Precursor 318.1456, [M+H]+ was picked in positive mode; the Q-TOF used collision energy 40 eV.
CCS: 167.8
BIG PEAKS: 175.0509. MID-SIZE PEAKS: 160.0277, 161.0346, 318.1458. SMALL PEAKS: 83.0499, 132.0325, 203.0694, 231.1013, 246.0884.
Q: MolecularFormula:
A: C16H19N3O4
Q: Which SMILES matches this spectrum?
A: C1CC2(COCCN2C(=O)c2cnn3cccc(OC)c23)CO1
